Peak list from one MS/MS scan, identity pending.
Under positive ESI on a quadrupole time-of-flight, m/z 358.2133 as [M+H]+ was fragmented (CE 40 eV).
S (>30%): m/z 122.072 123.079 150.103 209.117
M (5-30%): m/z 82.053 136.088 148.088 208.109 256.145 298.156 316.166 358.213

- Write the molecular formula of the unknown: C20H27N3O3
- Candidate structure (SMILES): COC(=O)C1CCc2nnc(COc3cc(C)ccc3C(C)C)n2CC1
